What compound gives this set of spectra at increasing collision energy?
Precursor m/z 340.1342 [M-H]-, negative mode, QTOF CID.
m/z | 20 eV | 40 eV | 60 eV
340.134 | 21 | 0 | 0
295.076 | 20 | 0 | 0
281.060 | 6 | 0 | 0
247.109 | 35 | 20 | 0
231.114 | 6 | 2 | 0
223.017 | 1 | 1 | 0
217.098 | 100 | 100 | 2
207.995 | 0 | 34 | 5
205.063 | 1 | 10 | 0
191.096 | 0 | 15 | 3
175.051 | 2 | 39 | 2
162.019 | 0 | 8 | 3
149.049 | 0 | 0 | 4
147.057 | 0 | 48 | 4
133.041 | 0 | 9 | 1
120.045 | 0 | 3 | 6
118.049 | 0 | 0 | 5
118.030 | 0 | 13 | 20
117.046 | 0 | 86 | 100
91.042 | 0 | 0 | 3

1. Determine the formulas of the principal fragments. 295.076 C13H15N2O4S-, 191.096 C11H13NO2-, 118.030 C7H4NO-
2. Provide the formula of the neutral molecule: C15H23N3O4S
3. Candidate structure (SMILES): O=S(C)(=NC(=O)c1ccc(NC(=O)COC(C)C)cc1)N(C)C
